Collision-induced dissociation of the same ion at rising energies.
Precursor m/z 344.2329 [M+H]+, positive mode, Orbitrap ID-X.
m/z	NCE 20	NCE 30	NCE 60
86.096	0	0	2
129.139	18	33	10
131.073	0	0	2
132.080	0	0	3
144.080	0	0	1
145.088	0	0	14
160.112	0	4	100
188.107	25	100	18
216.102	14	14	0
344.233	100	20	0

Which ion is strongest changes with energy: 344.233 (C20H30N3O2+) at the low end, 160.112 (C11H14N+) at the high end.
Fragments	216.102 C13H14NO2+, 188.107 C12H14NO+, 160.112 C11H14N+, 145.088 C10H11N+, 129.139 C7H17N2+
Formula	C20H29N3O2
Class	Organic acids and derivatives > Carboxylic acids and derivatives > Amino acids, peptides, and analogues
Name	3,3,5-TRIMETHYL-1-[2-OXO-2-(4-PROPYLPIPERAZIN-1-YL)ETHYL]-2,3-DIHYDRO-1H-INDOL-2-ONE
Smiles	C(C)CN1CCN(C(=O)CN2C(=O)C(C)(C)c3cc(C)ccc32)CC1
